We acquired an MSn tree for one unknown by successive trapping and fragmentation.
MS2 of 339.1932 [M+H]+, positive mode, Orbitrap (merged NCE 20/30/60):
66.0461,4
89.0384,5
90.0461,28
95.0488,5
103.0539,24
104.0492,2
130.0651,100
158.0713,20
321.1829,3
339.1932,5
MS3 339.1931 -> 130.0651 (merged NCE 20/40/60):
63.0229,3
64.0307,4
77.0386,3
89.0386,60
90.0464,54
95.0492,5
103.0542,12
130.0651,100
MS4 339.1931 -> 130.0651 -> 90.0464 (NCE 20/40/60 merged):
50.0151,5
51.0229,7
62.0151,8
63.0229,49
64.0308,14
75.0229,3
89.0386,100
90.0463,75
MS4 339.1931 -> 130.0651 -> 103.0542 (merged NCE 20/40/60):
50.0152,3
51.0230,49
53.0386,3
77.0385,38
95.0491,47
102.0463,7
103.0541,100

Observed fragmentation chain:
C18H23N6O+ -(C9H15N5O)-> C9H8N+ -(C2H2N)-> C7H6+
C18H23N6O+ -(C9H15N5O)-> C9H8N+ -(CHN)-> C8H7+
Determine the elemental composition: C18H22N6O. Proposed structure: OC1CC(Cn2cccn2)CC1NCc1ccc(-n2ccnn2)cc1. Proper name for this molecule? rac-(1R,2R)-4-[(1H-pyrazol-1-yl)methyl]-2-({[4-(1H-1,2,3-triazol-1-yl)phenyl]methyl}amino)cyclopentan-1-ol.
